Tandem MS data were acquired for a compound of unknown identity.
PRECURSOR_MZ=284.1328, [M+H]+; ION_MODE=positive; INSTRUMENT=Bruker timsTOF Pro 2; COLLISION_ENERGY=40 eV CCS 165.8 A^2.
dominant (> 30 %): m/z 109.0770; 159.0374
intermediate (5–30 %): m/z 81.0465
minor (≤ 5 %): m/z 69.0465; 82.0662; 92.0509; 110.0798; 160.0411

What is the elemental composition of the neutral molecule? C12H15F2N5O
In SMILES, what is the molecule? CCC(NC(=O)c1cc(C(F)F)n(C)n1)c1ncc[nH]1
